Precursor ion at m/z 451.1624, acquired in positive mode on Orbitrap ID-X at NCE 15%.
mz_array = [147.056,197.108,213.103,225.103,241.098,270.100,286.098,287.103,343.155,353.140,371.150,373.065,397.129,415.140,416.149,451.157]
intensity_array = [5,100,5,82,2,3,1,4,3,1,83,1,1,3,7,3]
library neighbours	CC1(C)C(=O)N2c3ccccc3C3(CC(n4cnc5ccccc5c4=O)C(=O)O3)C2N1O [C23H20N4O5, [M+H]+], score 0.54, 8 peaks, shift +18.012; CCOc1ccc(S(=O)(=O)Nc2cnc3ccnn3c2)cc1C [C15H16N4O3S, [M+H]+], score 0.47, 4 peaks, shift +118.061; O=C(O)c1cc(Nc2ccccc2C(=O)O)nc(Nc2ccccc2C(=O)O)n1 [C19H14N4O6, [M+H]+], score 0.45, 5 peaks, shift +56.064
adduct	[M+H]+
neutral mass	450.1539
candidate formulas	C22H27ClN2O6 (-1.4 ppm), C10H25Cl2F5N10 (-2.1 ppm), C14H24FN8O6P (+2.4 ppm), C23H22N4O6 (+2.6 ppm), C18H28FN2O8P (-3.6 ppm); 130 CHNOPSFCl formulas within 5 ppm
formula	C23H22N4O6
precursor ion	C23H23N4O6+
smiles	CC1(C)C(=O)N2c3ccccc3C(O)(CC(C(=O)O)n3cnc4ccccc4c3=O)C2N1O
